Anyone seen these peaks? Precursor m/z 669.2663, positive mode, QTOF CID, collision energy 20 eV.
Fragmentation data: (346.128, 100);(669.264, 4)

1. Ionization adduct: [2M+Na]+
2. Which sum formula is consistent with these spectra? C17H17N5O2
3. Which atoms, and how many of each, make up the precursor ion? C34H34N10NaO4+
4. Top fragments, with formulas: 346.128 C17H17N5NaO2+
